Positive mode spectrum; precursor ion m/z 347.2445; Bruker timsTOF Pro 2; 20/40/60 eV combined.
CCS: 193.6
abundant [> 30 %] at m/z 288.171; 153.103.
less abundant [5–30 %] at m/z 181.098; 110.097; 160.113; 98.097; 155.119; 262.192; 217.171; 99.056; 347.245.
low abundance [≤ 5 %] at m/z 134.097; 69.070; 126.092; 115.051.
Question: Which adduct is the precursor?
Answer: [M+H]+
Question: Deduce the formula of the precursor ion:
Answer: C19H31N4O2+
Question: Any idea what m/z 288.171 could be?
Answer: C16H22N3O2+
Question: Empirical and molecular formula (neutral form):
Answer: C19H30N4O2
Question: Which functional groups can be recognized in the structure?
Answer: amide; tertiary amine; aniline nitrogen; urea; benzene ring; piperidine
Question: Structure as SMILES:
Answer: Cc1ccccc1NC1CCN(C(C)C(=O)NC(=O)NC(C)C)CC1
